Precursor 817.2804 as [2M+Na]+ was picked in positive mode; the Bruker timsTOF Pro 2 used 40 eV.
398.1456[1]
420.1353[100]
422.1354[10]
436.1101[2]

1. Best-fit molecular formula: C21H23N3O3S
2. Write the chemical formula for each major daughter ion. 420.1353 C21H23N3NaO3S+
